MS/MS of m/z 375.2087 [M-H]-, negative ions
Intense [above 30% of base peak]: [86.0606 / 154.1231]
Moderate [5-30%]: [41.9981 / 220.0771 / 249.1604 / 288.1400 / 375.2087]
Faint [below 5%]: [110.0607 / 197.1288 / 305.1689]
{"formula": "C21H29FN2O3", "fragments": "288.1400 C17H19FNO2-, 249.1604 C14H21N2O2-, 154.1231 C9H16NO-, 86.0606 C4H8NO-, 41.9981 CNO-", "smiles": "CC(C)C(=O)N1CCC(C(=O)NC2(c3ccc(F)cc3)CCOCC2)CC1", "instrument": "Orbitrap ID-X", "collision_energy": "NCE 45%"}
